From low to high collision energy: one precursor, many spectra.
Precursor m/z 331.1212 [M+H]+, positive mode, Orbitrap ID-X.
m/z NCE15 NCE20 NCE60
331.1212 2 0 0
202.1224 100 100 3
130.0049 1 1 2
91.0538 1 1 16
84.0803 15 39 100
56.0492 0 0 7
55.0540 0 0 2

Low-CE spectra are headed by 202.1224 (C13H16NO+); high-CE spectra are headed by 84.0803 (C5H10N+).
FORMULA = C18H19ClN2O2
SMILES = O=C(Cc1ccccc1)N1CCCC(Oc2ccncc2Cl)C1
